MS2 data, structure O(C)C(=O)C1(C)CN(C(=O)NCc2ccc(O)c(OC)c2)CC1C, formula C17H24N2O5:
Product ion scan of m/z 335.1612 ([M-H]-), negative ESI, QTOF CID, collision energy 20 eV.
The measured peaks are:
big peaks, above 30% of base peak	167.0827,199.1089
mid-size peaks, 5-30%	292.1554
CCS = 185.5
